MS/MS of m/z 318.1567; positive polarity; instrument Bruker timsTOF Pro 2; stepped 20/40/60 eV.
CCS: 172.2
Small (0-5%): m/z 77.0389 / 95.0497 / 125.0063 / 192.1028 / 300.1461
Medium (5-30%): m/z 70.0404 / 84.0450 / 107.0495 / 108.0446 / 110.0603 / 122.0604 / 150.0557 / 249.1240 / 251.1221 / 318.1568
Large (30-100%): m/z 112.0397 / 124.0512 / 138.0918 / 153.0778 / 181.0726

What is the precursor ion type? [M+H]+. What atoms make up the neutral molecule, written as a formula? C15H19N5O3. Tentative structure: CCOc1ccc(NC(=O)CNC(=O)CCn2cncn2)cc1.
